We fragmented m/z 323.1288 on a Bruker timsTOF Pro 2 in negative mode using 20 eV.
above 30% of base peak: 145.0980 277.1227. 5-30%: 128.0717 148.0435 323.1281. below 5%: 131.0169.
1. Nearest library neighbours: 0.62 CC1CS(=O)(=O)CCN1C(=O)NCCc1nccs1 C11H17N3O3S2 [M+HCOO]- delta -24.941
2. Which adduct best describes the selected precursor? [M+HCOO]-
3. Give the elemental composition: C11H22N2O4S
4. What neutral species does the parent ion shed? CH2O2 (formic acid from the adduct) to 277.1227
5. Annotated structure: CC(C)C(CO)NC(=O)NC1CCCS(=O)(=O)C1
